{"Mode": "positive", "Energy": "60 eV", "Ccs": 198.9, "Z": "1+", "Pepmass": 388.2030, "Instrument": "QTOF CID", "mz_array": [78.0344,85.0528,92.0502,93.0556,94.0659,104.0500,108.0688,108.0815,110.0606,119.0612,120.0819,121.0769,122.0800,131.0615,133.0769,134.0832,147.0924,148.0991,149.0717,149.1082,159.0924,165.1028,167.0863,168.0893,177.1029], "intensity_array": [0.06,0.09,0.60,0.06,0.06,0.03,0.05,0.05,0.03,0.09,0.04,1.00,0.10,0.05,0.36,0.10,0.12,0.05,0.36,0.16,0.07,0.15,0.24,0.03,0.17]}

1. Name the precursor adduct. [M+H]+
2. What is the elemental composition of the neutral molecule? C24H25N3O2
3. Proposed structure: O=C(Cc1ccc(-c2ccccc2)cc1)NCc1cccnc1N1CCOCC1
